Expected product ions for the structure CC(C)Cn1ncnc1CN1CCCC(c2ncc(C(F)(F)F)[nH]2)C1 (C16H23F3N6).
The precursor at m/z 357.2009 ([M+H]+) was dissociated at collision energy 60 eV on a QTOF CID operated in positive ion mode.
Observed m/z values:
strong (>30%): 163.048 143.042
medium (5-30%): 96.081 189.064 232.107 169.058 212.100 204.075
weak (<5%): 203.080 149.033 187.048 183.073
